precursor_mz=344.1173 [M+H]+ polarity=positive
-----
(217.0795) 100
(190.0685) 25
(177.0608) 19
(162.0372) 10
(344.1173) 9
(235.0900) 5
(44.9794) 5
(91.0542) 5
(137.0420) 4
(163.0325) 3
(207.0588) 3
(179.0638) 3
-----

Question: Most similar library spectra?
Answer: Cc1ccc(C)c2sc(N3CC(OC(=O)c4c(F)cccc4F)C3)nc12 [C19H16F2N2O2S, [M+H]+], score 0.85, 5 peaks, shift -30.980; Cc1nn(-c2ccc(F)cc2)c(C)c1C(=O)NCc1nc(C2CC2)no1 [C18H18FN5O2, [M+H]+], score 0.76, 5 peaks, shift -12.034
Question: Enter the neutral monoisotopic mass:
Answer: 343.1103
Question: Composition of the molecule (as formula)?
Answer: C16H17N5O2S
Question: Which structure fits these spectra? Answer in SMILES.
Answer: Cc1ccc(C)c2sc(N3CC(OC(=O)c4cn(C)nn4)C3)nc12
Question: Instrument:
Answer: Orbitrap ID-X, MSn scans merged into one pseudo-MS2
Question: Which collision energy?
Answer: NCE 20/30/40/60 merged
